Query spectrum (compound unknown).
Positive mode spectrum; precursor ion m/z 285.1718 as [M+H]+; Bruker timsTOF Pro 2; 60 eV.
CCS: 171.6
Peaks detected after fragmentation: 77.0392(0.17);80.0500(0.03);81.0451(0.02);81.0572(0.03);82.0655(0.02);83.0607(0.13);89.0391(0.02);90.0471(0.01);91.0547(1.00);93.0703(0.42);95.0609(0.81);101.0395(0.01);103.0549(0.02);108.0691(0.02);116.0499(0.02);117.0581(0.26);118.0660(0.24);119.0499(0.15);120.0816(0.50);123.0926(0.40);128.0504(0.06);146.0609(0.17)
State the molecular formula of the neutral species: C16H20N4O. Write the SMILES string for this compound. Cc1cc(CC(C)NC(=O)N2Cc3ccccc3C2)n[nH]1. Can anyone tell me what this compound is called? N-[1-(5-methyl-1H-pyrazol-3-yl)propan-2-yl]-2,3-dihydro-1H-isoindole-2-carboxamide.
